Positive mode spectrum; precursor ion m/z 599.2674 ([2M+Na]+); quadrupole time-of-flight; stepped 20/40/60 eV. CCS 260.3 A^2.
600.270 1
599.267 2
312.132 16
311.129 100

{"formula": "C15H17FN4O", "precursor_ion": "C30H34F2N8NaO2+", "rdbe": "9"}
